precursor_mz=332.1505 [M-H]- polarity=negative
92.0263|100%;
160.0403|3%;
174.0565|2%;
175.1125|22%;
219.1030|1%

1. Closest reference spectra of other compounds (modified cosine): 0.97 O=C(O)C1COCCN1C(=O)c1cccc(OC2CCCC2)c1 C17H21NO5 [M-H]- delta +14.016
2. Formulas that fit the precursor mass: C18H23NO5 (+0.5 ppm), C16H25F2NO2S (+1.1 ppm), C12H21F2N7S (+9.2 ppm), C11H23F4N5S (-9.8 ppm); 39 CHNOPSFCl formulas within 10 ppm
3. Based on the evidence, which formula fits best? C18H23NO5
4. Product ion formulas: 175.1125 C12H15O-; 92.0263 C6H4O-
5. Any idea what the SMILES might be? O=C(O)C1COCCN1C(=O)c1cccc(OC2CCCCC2)c1
6. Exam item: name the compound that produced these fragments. 4-[3-(cyclohexyloxy)benzoyl]morpholine-3-carboxylic acid
7. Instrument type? Bruker timsTOF Pro 2
8. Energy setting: 60 eV
9. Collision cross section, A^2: 179.5
